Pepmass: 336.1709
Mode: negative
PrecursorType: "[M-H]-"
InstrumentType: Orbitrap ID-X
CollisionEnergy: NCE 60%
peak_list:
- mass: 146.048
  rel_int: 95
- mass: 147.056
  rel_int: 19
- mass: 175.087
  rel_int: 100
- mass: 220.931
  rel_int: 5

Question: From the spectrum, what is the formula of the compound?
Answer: C20H23N3O2
Question: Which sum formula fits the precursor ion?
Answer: C20H22N3O2-
Question: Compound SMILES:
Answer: CCN1C(=O)Cc2cc(NC(=O)NCCCc3ccccc3)ccc21
